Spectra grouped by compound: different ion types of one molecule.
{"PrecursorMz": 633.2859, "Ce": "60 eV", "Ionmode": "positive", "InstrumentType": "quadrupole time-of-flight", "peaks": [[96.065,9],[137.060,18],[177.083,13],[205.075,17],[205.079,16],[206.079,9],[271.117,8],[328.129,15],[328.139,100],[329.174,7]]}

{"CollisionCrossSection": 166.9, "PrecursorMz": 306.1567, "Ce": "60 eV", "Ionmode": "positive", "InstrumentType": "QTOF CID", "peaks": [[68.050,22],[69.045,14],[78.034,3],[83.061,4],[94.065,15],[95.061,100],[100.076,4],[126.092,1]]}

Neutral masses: 305.1483 from 633.2859 as [2M+Na]+, 305.1494 from 306.1567 as [M+H]+.
Q: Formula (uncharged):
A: C14H19N5O3
Q: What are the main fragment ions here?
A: from the [2M+Na]+ precursor, 328.139 C14H19N5NaO3+, 137.060 C8H9O2+
Q: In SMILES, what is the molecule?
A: COC1CC(c2nc(C)no2)N(C(=O)C(C)n2cccn2)C1
Q: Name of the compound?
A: 1-[4-methoxy-2-(3-methyl-1,2,4-oxadiazol-5-yl)pyrrolidin-1-yl]-2-(1H-pyrazol-1-yl)propan-1-one
